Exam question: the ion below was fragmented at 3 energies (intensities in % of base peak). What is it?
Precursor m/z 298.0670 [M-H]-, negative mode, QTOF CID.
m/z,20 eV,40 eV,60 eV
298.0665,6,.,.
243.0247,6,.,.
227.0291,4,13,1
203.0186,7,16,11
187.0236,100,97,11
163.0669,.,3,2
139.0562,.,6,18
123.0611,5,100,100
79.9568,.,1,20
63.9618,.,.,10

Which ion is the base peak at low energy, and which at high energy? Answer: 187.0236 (C8H8FO2S-) and 123.0611 (C8H8F-), respectively.
{"fragments": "187.0236 C8H8FO2S-; 123.0611 C8H8F-; 79.9568 O3S-; 63.9618 O2S-", "formula": "C12H14FN3O3S", "smiles": "CCc1nonc1NS(=O)(=O)c1cc(C)c(F)c(C)c1", "name": "N-(4-ethyl-1,2,5-oxadiazol-3-yl)-4-fluoro-3,5-dimethylbenzene-1-sulfonamide"}
